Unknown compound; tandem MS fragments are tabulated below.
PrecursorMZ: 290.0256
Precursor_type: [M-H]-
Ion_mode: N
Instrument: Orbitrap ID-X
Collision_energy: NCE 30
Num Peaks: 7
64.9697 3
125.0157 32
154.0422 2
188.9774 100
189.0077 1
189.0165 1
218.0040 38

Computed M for [M-H]-: 290.0256 + 1.0073 = 291.0329
Mass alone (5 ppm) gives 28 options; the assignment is C11H14ClNO4S, error -1.1 ppm, RDBE 5.
Candidate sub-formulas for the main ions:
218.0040 C8H9ClNO2S-, loss of C3H4O2
188.9774 C7H6ClO2S-, loss of C4H7NO2
125.0157 C7H6Cl-, loss of C4H7NO4S
Annotated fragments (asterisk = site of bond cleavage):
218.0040 *N(C)S(=O)(=O)c1cc(Cl)ccc1C
188.9774 *S(=O)(=O)c1cc(Cl)ccc1C
125.0157 *c1cc(Cl)ccc1C
Our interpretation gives (2S)-2-(N-methyl-5-chloro-2-methylbenzenesulfonamido)propanoic acid (C11H14ClNO4S): c1(Cl)ccc(C)c(S(=O)(=O)N(C)C(C)C(=O)O)c1
